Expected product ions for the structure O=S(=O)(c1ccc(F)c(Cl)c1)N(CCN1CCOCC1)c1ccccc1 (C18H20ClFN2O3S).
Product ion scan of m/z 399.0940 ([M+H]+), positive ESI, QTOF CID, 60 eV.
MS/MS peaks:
70.065	65
72.081	24
91.055	41
100.076	999
114.092	56
